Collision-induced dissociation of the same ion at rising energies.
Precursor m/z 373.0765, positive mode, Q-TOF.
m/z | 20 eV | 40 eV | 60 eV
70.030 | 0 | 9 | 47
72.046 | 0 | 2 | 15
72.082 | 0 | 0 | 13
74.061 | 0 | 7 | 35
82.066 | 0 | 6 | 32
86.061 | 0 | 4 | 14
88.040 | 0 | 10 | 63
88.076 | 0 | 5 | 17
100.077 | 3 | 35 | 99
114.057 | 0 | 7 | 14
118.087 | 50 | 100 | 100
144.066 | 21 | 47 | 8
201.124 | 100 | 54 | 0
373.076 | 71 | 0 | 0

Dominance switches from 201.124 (C9H17N2O3+) to 118.087 (C5H12NO2+) across the collision energy range.
Q: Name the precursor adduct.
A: [M+H]+
Q: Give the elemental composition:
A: C15H21BrN2O4
Q: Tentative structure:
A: CC(CNC(=O)N1CCOC(CO)C1)Oc1ccccc1Br
